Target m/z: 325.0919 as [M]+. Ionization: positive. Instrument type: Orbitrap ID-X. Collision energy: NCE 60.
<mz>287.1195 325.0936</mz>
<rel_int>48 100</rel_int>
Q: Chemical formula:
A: C14H19N3O2S2
Q: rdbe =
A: 7
